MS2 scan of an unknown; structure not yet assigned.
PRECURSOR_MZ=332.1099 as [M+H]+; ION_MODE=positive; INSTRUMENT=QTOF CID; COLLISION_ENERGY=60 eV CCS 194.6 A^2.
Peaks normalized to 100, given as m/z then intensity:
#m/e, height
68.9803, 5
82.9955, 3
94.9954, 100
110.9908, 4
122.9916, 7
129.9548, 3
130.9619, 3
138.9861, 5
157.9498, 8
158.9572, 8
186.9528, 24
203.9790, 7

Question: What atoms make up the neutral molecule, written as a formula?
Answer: C13H21N3O3S2
Question: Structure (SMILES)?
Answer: CNCC1CCN(C(=O)c2cc(S(N)(=O)=O)c(C)s2)CC1
